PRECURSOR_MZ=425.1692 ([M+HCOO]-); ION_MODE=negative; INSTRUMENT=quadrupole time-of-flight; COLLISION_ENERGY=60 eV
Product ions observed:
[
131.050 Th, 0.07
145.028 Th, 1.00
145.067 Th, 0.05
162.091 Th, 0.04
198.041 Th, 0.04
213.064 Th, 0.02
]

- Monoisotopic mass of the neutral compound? 380.1712
- From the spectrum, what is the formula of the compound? C20H23F3N2O2
- Give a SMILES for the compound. CC(NC(=O)NCC(O)CCc1ccccc1)c1ccc(C(F)(F)F)cc1
- Name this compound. 3-(2-hydroxy-4-phenylbutyl)-1-{1-[4-(trifluoromethyl)phenyl]ethyl}urea
